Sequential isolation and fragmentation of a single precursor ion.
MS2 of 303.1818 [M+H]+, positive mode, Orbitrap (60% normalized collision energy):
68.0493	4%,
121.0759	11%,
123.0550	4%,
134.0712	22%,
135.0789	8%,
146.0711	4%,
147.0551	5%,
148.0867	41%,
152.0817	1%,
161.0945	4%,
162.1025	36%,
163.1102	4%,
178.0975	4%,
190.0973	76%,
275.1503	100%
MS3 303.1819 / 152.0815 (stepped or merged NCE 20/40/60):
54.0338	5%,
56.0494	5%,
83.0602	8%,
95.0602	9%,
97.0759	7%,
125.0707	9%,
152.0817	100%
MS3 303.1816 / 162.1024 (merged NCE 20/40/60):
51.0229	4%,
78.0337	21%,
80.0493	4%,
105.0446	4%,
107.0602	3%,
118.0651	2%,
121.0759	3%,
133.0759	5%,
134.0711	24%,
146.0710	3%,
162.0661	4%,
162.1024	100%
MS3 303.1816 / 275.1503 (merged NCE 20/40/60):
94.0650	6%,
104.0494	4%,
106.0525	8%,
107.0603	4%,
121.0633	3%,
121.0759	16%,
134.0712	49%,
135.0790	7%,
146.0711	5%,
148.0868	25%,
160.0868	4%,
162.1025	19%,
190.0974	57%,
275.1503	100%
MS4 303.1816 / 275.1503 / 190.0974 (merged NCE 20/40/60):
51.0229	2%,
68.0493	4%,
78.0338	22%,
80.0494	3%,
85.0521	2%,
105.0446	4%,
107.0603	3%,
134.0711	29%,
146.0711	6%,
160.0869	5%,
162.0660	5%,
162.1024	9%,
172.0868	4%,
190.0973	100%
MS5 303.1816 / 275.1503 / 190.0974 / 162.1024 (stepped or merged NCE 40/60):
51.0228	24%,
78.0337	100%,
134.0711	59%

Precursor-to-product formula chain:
C16H23N4O2+, minus C9H13NO gives C7H10N3O+
C16H23N4O2+, minus C7H11NO2 gives C9H12N3+
C16H23N4O2+, minus C2H4 gives C14H19N4O2+, minus C4H7NO gives C10H12N3O+, minus CO gives C9H12N3+
What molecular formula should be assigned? C16H22N4O2. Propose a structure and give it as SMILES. n1cnc(N2CCOC(C(=O)NC3CC3)C2)cc1C1CCC1.
